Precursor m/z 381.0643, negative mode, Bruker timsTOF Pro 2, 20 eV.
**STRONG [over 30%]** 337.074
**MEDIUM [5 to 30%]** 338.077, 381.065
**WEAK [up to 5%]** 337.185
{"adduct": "[M-H]-", "candidate_formulas": "C11H19N4O7PS (+1.0 ppm), C16H13F3N4O2S (+1.2 ppm), C12H17Cl2FN6O3 (-2.0 ppm), C19H10N8S (-8.7 ppm); 193 CHNOPSFCl formulas within 10 ppm", "formula": "C16H13F3N4O2S", "fragments": "337.074 C15H12F3N4S-", "rdbe": "11", "smiles": "CC(C)n1ncc2c(C(=O)O)cc(C=Cc3cnc(C(F)(F)F)s3)nc21"}
